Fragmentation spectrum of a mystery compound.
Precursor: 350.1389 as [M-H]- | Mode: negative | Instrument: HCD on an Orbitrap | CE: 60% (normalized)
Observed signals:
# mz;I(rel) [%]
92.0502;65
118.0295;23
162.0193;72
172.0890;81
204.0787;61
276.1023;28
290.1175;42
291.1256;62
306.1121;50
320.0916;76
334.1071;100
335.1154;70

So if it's [M-H]-, the molecule itself is 350.1389 + 1.0073 = 351.1462 Da.
5 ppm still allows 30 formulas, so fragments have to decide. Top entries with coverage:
C16H22ClN5O2 -0.1 ppm, 100%
C15H22N5O3P +0.4 ppm, 90%
C21H21NO4 -2.5 ppm, 100%
Result: C21H21NO4 (-2.5 ppm, RDBE 12). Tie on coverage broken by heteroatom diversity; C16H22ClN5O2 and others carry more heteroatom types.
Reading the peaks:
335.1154 C20H17NO4-, loss of a methyl radical (CH3)
334.1071 C20H16NO4-, loss of CH4
320.0916 C19H14NO4-, loss of C2H6
306.1121 C19H16NO3-, loss of C2H4O
291.1256 C19H17NO2-, loss of C2H3O2
290.1175 C19H16NO2-, loss of C2H4O2
172.0890 C12H12O-, loss of C9H8NO3
162.0193 C8H4NO3-, loss of C13H16O
92.0502 C6H6N-, loss of C15H14O4
Matched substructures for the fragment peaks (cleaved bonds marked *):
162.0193 *C(=O)Nc1ccc(C(=O)O)cc1
92.0502 *Nc1ccc(*)cc1
So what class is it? Anilides
ID: CC1(C)C(=O)C(C)(C)c2cc(C(=O)Nc3ccc(C(=O)O)cc3)ccc21  FORMULA: C21H21NO4
